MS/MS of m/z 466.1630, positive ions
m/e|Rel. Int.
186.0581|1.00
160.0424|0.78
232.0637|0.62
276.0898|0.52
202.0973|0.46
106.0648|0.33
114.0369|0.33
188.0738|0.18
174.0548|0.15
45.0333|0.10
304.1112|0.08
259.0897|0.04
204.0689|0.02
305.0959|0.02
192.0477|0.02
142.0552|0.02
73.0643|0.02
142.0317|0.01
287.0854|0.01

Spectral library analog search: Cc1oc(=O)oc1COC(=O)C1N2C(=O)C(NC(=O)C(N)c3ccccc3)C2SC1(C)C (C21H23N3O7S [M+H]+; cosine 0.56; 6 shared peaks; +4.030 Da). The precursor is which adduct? [M+H]+. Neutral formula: C21H27N3O7S. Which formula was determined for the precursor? C21H28N3O7S+. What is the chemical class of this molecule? Lactams / Beta lactams. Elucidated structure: CCOC(=O)OC(C)OC(=O)C1N2C(=O)C(NC(=O)C(N)c3ccccc3)C2SC1(C)C. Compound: bacampicillin. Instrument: Orbitrap ID-X. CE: 20% (normalized).
